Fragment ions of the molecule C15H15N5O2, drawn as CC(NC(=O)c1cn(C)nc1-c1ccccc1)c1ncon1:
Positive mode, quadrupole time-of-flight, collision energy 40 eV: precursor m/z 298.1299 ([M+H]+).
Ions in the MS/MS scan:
peak_mz = [185.071, 159.092, 157.077, 144.045, 142.053, 130.066, 130.029, 128.050, 116.050, 104.049, 103.054, 82.029]
y = [1.00, 0.04, 0.03, 0.13, 0.10, 0.04, 0.03, 0.02, 0.09, 0.05, 0.02, 0.03]
CCS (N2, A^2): 170.6
